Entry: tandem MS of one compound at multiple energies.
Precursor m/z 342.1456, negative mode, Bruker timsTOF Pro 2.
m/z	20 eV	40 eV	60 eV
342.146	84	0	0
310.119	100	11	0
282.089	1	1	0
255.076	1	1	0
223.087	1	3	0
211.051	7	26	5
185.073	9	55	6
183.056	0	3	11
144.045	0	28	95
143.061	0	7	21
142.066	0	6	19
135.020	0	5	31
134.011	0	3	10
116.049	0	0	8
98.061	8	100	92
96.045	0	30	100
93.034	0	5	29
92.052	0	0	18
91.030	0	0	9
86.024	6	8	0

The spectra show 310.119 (C17H16N3O3-) as the strongest signal at low energy, with 96.045 (C5H6NO-) taking its place at high energy.
Adduct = [M-H]-
Formula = C18H21N3O4
Smiles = COCC1COCCN1C(=O)Nc1ccnc(Oc2ccccc2)c1
